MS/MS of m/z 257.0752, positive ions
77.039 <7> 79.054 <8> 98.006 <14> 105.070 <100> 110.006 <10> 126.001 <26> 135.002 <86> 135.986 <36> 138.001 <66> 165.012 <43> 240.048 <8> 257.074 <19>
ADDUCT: [M+H]+
FORMULA: C14H12N2OS
NAME: 2-[(3-methylphenyl)methyl]-3H,4H-thieno[3,2-d]pyrimidin-4-one
SMILES: Cc1cccc(Cc2nc3ccsc3c(=O)[nH]2)c1
INSTRUMENT: Bruker timsTOF Pro 2
COLLISION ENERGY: 40 eV
CCS: 157.1
